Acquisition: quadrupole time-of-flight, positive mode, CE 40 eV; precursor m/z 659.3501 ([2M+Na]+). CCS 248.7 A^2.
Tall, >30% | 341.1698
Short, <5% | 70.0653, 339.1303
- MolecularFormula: C15H22N6O2
- What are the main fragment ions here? 341.1698 C15H22N6NaO2+
- Hydrogen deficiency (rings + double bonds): 8
- Which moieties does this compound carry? urea, pyrrolidine, pyrazole
- Library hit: 2-(5-methyl-1,2,4-oxadiazol-3-yl)-N-[1-(2-methylpropyl)-1H-pyrazol-4-yl]pyrrolidine-1-carboxamide
- What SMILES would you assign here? Cc1nc(C2CCCN2C(=O)Nc2cnn(CC(C)C)c2)no1
